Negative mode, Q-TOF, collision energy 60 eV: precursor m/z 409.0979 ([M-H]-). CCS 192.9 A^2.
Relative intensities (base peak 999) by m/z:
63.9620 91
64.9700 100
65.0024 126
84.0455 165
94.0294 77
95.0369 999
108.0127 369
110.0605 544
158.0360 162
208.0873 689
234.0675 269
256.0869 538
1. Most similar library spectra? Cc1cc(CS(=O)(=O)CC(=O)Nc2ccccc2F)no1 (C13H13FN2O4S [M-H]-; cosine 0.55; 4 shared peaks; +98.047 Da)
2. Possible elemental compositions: C20H18N4O4S (+0.7 ppm), C11H17F6N6O2P (-0.7 ppm), C15H16ClF5N6 (+1.6 ppm), C16H28ClN2O2PS2 (+8.1 ppm), C14H16FN8O4P (+8.7 ppm); 223 CHNOPSFCl formulas within 10 ppm
3. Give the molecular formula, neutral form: C20H18N4O4S
4. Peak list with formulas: 256.0869 C17H10N3-, 234.0675 C14H8N3O-, 208.0873 C13H10N3-, 108.0127 C2H6NO2S-, 84.0455 C4H6NO-
5. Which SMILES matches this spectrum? CN(C)S(=O)(=O)c1ccc(C(=O)Nc2nc3ccccc3n2-c2ccccc2)o1
6. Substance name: 5-(dimethylsulfamoyl)-N-(1-phenyl-1H-1,3-benzodiazol-2-yl)furan-2-carboxamide
